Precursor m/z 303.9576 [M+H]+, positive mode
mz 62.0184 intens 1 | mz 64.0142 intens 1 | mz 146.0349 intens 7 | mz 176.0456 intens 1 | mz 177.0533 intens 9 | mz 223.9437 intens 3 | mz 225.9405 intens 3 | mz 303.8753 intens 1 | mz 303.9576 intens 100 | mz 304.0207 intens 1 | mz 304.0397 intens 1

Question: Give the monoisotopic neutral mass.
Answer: 302.9505
Question: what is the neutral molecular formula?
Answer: C8H6IN3O2
Question: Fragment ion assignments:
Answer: 177.0533 C8H7N3O2+, 146.0349 C7H4N3O+
Question: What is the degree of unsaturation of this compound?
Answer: 7
Question: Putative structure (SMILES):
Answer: COC(=O)c1cnc2n[nH]c(I)c2c1
Question: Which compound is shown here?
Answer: METHYL 3-IODO-1H-PYRAZOLO[3,4-B]PYRIDINE-5-CARBOXYLATE
Question: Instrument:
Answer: Orbitrap ID-X
Question: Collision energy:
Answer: NCE 20
